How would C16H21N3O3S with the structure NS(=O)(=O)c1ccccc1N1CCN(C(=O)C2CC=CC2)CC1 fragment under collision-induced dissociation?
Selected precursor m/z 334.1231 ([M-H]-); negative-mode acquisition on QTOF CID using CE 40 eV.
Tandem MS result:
Mass: 92.051 135.093 136.077 156.012 161.072 171.024 182.028 197.039 227.119 229.136 240.082 334.124
I(rel): 33 27 7 48 11 14 7 24 7 100 53 15
Collision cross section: 180.5
